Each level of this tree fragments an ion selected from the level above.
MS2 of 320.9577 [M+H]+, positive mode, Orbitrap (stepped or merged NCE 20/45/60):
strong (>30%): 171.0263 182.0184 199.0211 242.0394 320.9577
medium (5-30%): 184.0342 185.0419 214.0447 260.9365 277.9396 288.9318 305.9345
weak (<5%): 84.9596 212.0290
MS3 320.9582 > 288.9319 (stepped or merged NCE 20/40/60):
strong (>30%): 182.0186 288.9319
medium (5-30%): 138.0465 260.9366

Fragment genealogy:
C14H10BrO2S+ -(CH4O)-> C13H6BrOS+
Question: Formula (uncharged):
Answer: C14H9BrO2S
Question: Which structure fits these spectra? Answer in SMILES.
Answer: COc1cc2ccccc2c(=O)c2cc(Br)sc12
